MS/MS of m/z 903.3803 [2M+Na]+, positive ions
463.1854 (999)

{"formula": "C25H24N6O2", "instrument": "Bruker timsTOF Pro 2", "collision_energy": "60 eV", "ccs": "286.5"}
